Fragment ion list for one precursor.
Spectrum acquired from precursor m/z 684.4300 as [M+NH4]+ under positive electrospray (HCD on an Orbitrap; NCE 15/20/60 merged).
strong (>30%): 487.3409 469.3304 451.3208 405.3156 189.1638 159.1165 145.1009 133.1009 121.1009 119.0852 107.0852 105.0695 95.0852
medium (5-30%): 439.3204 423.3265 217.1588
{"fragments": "487.3409 C30H47O5+, 469.3304 C30H45O4+, 451.3208 C30H43O3+, 133.1009 C10H13+, 119.0852 C9H11+", "formula": "C36H58O11", "np_class": "Terpenoids; Triterpenoids; Oleanane triterpenoids", "smiles": "CC1(C)CCC2(C(=O)OC3OC(CO)C(O)C(O)C3O)CCC3(C)C(=CCC4C5(C)CC(O)C(O)C(C)(CO)C5C(O)CC43C)C2C1", "name": "chebuloside II", "main_family": "Combretaceae"}
